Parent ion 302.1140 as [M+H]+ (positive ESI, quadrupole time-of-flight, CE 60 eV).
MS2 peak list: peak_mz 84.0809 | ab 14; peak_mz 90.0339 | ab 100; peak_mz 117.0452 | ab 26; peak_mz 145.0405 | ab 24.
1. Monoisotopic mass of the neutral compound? 301.1063
2. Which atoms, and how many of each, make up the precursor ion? C15H16N3O4+
3. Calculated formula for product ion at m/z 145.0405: C8H5N2O+
4. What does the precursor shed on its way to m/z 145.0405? C7H11NO3
5. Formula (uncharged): C15H15N3O4
6. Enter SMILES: C1CCCC(C(=O)O)N1C(=O)c1n[nH]c(=O)c2ccccc12
